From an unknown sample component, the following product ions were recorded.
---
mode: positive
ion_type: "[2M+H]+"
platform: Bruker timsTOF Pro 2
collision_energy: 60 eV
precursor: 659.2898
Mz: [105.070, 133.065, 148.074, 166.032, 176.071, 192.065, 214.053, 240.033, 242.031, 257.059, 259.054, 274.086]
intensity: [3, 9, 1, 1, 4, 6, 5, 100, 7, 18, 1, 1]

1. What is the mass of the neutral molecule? 329.1409
2. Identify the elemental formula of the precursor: C28H47N6O8S2+
3. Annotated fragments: 257.059 C10H13N2O4S+; 240.033 C10H10NO4S+; 214.053 C9H12NO3S+; 176.071 C10H10NO2+; 133.065 C9H9O+
4. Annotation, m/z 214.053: C9H12NO3S+
5. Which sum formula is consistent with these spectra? C14H23N3O4S
6. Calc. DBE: 5
7. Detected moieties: methoxy, sulfonamide, urea, benzene ring
8. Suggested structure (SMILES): C(=O)(NCCc1ccc(OC)c(S(N)(=O)=O)c1)NC(C)(C)C
